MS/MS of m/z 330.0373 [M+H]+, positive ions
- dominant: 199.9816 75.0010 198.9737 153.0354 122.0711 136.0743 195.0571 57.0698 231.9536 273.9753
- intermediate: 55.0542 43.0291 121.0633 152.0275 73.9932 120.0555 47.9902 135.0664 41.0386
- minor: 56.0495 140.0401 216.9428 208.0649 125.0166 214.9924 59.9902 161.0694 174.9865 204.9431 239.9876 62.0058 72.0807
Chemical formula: C11H16BrN5S
Q: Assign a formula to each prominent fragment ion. 273.9753 C7H9BrN5S+; 195.0571 C7H9N5S+; 57.0698 C4H9+
What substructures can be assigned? pyrazole, aryl bromide
Deduced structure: CC(C)CNc1nnc(-c2nn(C)c(C)c2Br)s1
Instrument: Orbitrap ID-X
Energy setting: NCE 60%
